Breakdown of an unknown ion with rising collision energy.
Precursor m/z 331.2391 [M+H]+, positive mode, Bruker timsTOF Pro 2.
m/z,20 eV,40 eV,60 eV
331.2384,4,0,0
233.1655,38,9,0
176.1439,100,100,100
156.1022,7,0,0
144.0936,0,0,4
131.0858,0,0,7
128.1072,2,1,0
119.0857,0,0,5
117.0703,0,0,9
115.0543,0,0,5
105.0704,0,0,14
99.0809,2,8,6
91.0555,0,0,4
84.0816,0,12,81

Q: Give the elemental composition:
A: C20H30N2O2
Q: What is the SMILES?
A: Cc1ccccc1C1CCN(C(=O)CNC(=O)CC(C)(C)C)CC1
